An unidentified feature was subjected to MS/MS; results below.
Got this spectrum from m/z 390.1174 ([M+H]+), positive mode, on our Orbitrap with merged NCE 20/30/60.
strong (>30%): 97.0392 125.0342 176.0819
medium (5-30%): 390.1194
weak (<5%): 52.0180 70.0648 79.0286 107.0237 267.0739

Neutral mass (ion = [M+H]+): 390.1174 - 1.0073 = 389.1101 Da.
Searched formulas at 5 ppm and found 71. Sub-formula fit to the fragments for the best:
C14H20ClN5O6 -0.2 ppm, 100%
C13H20N5O7P +0.2 ppm, 100%
C18H14F3N5O2 +0.4 ppm, 100%
Although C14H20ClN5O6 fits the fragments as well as C18H14F3N5O2 does, the formula is C18H14F3N5O2 (+0.4 ppm, RDBE 13).
Given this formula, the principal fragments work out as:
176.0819 C9H10N3O+, loss of C9H5F3N2O
107.0237 C5H3N2O+, loss of C13H12F3N3O
97.0392 C4H5N2O+, loss of C14H10F3N3O
Q: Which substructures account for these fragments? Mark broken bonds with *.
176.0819 *C1CCCN1C(=O)c1cnccn1
107.0237 *C(=O)c1cnccn1
Everything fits 2-(2-{3-[3-(TRIFLUOROMETHYL)PHENYL]-1,2,4-OXADIAZOL-5-YL}PYRROLIDINE-1-CARBONYL)PYRAZINE, C18H14F3N5O2, SMILES O=C(c1cnccn1)N1CCCC1c1nc(-c2cccc(C(F)(F)F)c2)no1.
